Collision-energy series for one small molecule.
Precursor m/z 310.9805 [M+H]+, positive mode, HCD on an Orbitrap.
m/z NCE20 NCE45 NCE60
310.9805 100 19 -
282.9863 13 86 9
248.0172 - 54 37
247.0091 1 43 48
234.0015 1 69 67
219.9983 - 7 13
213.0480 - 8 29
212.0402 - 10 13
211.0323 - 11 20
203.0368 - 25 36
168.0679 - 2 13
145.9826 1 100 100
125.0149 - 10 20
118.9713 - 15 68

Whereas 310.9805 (C13H9Cl2N2OS+) is the most intense fragment under gentle conditions, 145.9826 (C5H5ClNS+) prevails under harsh ones.
FORMULA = C13H8Cl2N2OS
SMILES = N1C(=O)CN=C(c2ccccc2Cl)c2cc(Cl)sc21
